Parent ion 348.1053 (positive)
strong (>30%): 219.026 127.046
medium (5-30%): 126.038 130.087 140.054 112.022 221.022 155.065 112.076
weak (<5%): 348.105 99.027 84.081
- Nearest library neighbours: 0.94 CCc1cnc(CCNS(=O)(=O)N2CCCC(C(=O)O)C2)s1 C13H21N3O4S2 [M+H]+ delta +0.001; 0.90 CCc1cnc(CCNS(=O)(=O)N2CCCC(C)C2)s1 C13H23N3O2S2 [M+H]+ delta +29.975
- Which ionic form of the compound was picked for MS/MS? [M+H]+
- Which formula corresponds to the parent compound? C13H21N3O4S2
- Assigned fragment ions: 219.026 C7H11N2O2S2+, 127.046 C6H9NS+, 126.038 C6H8NS+
- Sum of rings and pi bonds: 5
- Can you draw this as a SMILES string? CCc1cnc(CCNS(=O)(=O)N2CCC(C(=O)O)CC2)s1
- Which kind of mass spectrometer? Bruker timsTOF Pro 2
- CE: 20/40/60 eV combined
- Collision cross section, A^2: 179.5
